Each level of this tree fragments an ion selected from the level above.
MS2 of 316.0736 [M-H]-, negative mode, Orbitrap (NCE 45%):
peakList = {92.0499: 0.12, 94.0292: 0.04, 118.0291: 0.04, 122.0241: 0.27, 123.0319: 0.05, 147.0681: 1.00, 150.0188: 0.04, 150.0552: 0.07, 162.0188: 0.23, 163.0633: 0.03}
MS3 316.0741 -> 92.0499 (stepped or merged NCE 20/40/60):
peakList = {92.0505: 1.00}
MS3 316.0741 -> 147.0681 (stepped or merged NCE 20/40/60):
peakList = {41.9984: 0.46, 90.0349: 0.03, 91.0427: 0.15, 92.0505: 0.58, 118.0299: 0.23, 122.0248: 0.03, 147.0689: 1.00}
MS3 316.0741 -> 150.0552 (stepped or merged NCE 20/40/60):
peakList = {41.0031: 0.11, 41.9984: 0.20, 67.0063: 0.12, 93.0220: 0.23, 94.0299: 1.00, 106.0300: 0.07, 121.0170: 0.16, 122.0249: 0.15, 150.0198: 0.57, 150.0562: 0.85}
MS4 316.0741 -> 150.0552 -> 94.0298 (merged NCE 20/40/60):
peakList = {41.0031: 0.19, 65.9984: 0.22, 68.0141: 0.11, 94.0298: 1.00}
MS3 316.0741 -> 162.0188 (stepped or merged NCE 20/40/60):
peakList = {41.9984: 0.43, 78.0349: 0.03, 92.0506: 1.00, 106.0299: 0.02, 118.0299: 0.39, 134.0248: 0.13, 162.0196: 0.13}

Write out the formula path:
C17H15ClNO3- -(C11H9ClO3)-> C6H6N-
C17H15ClNO3- -(C8H6ClO2)-> C9H9NO-
C17H15ClNO3- -(C9H7ClO)-> C8H8NO2- -(C3H4O)-> C5H4NO-
C17H15ClNO3- -(C9H11Cl)-> C8H4NO3-
1. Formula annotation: C17H16ClNO3
2. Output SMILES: CCC(=O)Nc1ccc(C(=O)OCc2ccccc2Cl)cc1
3. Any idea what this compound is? 2-chlorobenzyl 4-(propionylamino)benzoate
